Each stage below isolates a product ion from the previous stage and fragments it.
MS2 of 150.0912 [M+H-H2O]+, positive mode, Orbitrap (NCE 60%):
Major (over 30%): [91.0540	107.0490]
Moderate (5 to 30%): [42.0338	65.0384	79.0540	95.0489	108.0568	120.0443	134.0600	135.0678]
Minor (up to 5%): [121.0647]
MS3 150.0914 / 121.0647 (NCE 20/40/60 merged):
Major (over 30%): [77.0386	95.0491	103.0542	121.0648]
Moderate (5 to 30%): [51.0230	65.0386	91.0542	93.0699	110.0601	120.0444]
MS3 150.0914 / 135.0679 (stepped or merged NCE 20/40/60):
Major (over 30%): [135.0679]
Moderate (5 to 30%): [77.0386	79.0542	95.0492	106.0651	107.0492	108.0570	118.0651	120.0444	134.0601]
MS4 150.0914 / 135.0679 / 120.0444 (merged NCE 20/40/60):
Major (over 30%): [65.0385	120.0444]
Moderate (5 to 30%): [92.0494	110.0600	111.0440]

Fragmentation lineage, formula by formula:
C9H12NO+, minus CH3N gives C8H9O+
C9H12NO+, minus CH3 gives C8H9NO+, minus CH3 gives C7H6NO+
Elemental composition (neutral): C9H13NO2
Top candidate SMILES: CNCC(O)c1ccc(O)cc1
What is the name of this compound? (-)-Synephrine
Producer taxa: Citrus reticulata, Citrus deliciosa, Zanthoxylum fagara and 6 more
